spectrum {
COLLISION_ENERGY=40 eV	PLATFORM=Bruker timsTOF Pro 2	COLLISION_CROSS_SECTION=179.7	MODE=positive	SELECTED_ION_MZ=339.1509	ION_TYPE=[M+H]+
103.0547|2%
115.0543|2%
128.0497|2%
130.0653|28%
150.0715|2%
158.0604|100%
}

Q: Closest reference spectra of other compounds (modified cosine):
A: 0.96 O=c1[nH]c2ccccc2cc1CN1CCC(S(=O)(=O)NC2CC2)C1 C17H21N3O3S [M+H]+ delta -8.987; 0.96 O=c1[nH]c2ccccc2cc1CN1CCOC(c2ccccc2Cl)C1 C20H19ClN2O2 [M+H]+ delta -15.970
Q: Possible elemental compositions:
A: C20H19FN2O2 (+1.7 ppm), C13H27N2O4PS (+2.1 ppm), C15H19F5N2O (+5.5 ppm), C17H20F6 (-9.7 ppm); 52 CHNOPSFCl formulas within 10 ppm
Q: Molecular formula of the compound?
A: C20H19FN2O2
Q: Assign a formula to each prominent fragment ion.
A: 158.0604 C10H8NO+, 130.0653 C9H8N+
Q: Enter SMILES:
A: Fc1ccccc1C1CN(Cc2cc3ccccc3[nH]c2=O)CCO1
